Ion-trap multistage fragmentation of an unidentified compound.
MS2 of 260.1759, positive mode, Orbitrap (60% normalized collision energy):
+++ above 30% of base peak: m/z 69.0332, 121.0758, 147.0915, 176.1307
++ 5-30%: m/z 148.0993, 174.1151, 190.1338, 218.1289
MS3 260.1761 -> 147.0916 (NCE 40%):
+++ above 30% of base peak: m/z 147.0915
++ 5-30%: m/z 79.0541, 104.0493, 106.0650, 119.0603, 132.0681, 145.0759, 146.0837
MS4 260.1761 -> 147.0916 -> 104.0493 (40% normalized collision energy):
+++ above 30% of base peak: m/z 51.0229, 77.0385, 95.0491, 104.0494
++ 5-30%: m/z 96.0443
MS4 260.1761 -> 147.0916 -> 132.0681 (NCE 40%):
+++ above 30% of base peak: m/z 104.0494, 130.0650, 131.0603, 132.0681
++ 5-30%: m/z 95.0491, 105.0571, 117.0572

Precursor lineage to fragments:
C15H22N3O+ -(C6H11NO)-> C9H11N2+ -(C2H5N)-> C7H6N+
C15H22N3O+ -(C6H11NO)-> C9H11N2+ -(CH3)-> C8H8N2+
Q: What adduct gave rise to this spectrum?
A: [M+H]+
Q: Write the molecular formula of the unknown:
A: C15H21N3O
Q: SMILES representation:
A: C1CCN(c2cc(CNC(=O)C3CC3)cc(C)n2)C1
